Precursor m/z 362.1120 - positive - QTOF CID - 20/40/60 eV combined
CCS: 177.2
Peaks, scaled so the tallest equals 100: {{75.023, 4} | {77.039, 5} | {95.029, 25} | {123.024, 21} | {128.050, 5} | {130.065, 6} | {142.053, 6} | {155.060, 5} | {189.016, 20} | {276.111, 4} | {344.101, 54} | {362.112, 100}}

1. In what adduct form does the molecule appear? [M+H]+
2. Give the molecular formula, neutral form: C18H14F3N3O2
3. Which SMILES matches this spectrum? Cc1cn(-c2ccccc2)nc1NC(=O)c1ccccc1OC(F)(F)F
4. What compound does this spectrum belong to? N-(4-methyl-1-phenyl-1H-pyrazol-3-yl)-2-(trifluoromethoxy)benzamide
